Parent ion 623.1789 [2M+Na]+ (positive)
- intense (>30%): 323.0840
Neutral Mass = 300.0944
Formula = C13H17FN2O3S
Instrument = Bruker timsTOF Pro 2
Collision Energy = 20 eV
Ccs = 245.6
